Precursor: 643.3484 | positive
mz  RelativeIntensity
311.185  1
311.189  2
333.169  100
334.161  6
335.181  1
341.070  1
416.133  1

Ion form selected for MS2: [2M+Na]+
Assigned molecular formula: C18H22N4O
Main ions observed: 333.169 C18H22N4NaO+
What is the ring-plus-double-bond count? 10
Which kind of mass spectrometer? Bruker timsTOF Pro 2
Collision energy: 20 eV
Collision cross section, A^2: 245.4
